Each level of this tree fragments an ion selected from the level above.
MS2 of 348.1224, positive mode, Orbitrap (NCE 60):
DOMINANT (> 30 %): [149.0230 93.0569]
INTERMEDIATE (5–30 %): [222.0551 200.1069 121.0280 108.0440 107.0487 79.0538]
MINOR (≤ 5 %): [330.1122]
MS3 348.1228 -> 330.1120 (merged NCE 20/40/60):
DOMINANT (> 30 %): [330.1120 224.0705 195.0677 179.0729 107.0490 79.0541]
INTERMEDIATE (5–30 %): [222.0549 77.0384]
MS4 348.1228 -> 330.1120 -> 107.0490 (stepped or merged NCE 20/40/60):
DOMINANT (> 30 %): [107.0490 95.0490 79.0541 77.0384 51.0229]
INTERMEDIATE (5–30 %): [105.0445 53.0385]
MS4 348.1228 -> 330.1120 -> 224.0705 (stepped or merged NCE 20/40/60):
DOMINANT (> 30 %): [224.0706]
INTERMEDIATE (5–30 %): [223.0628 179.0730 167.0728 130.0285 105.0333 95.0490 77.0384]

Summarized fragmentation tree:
C21H18NO4+ -(H2O)-> C21H16NO3+ -(C14H9NO2)-> C7H7O+
C21H18NO4+ -(H2O)-> C21H16NO3+ -(C7H6O)-> C14H10NO2+
Q: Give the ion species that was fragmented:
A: [M+H]+
Q: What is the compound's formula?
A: C21H17NO4
Q: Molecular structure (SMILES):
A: c1cc(NC(=O)c2ccccc2C(=O)O)ccc1Oc1ccc(C)cc1
